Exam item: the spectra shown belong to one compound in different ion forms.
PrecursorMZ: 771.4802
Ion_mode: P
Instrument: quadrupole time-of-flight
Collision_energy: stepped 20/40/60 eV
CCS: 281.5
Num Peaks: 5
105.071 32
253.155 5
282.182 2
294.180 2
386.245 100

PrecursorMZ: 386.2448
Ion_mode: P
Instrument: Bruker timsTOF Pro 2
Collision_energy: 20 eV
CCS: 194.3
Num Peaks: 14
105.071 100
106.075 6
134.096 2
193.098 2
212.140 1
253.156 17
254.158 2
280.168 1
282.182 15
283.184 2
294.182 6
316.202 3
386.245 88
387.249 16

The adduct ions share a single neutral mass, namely 385.2365 from 771.4802 as [2M+H]+; 385.2375 from 386.2448 as [M+H]+.
Formula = C22H31N3O3
Fragments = from the [M+H]+ precursor, 294.182 C15H24N3O3+, 282.182 C14H24N3O3+, 253.156 C13H21N2O3+, 105.071 C8H9+
Smiles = Cc1ccc(CN2CC(C(=O)N3CCC(NC(=O)C(C)C)CC3)CC2=O)cc1
